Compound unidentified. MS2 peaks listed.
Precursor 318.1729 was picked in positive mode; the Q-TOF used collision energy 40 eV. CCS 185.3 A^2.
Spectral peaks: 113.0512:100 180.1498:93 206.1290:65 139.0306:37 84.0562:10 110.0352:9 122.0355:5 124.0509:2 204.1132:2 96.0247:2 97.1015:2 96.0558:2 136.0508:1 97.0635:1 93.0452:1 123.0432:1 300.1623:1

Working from [M+H]+: M = 318.1729 - 1.0073 = 317.1656 Da.
My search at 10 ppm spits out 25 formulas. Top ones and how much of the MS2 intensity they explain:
C16H20FN5O +1.4 ppm, 100%
C13H21F2N5O2 -2.2 ppm, 99%
C14H25FN3O2P -3.8 ppm, 99%
C13H24FN5OS -9.3 ppm, 99%
Note: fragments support C16H20FN5O best. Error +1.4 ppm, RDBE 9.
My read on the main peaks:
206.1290 C11H16N3O+, loss of C5H5FN2
180.1498 C10H18N3+, loss of C6H3FN2O
139.0306 C6H4FN2O+, loss of C10H17N3
113.0512 C5H6FN2+, loss of C11H15N3O
84.0562 C3H6N3+, loss of C13H15FN2O
The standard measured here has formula C16H20FN5O and structure O=C(Nc1cc(CC2CCCCC2)n[nH]1)Nc1ccncc1F.
